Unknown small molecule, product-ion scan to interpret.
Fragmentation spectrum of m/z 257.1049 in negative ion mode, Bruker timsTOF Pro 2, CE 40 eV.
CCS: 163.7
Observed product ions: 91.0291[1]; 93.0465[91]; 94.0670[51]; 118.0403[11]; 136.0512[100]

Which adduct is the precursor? [M-H]-. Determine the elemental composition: C13H14N4O2. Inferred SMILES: Cc1cc(C(=O)Nc2cccc(C(N)=O)n2)c(C)[nH]1. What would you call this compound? 6-(2,5-dimethyl-1H-pyrrole-3-amido)pyridine-2-carboxamide.
